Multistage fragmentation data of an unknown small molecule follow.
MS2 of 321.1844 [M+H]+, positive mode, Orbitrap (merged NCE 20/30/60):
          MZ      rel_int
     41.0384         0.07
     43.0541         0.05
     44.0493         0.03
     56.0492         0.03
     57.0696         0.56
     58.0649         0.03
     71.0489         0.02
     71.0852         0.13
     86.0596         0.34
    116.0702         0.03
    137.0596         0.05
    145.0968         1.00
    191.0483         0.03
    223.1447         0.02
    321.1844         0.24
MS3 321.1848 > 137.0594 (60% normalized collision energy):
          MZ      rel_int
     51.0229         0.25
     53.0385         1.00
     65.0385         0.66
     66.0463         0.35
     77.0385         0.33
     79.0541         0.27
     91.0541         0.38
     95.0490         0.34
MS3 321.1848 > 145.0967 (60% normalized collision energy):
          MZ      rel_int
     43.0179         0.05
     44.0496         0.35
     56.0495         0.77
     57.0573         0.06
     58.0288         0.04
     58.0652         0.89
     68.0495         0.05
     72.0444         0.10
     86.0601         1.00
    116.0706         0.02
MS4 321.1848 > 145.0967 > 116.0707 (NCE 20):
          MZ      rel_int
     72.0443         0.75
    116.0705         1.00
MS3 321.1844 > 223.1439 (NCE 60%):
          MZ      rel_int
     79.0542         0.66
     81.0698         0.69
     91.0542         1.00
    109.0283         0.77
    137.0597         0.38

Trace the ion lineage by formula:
C14H29N2O4S+ -(C8H16O2S)-> C6H13N2O2+ -(CH3N)-> C5H10NO2+
1. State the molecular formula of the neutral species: C14H28N2O4S
2. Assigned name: N-methyl-4-[3-methyl-2-(propan-2-yl)butanesulfonyl]morpholine-2-carboxamide
3. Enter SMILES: CNC(=O)C1CN(S(=O)(=O)CC(C(C)C)C(C)C)CCO1
